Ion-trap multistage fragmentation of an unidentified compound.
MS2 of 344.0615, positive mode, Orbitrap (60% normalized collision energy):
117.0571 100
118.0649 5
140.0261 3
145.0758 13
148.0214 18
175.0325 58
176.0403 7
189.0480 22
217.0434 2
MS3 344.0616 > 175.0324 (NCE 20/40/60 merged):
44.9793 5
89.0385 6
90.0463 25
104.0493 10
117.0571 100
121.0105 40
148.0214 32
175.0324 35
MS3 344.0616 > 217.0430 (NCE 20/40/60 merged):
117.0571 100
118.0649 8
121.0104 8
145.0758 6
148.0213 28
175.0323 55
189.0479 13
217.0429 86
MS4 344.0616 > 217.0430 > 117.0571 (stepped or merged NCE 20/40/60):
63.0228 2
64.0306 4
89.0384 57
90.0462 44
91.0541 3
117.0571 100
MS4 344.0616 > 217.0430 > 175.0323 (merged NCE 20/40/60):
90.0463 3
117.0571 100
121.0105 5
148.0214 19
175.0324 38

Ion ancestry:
C17H15ClN3OS+ -(C8H8ClNO)-> C9H7N2S+
C17H15ClN3OS+ -(C6H6ClN)-> C11H9N2OS+ -(C3H2NOS)-> C8H7N+
C17H15ClN3OS+ -(C6H6ClN)-> C11H9N2OS+ -(C2H2O)-> C9H7N2S+
PRECURSOR_TYPE: [M+H]+
What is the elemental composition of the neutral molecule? C17H14ClN3OS
Annotation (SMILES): O=C(CSc1ncc(-c2ccccc2)[nH]1)Nc1cccc(Cl)c1
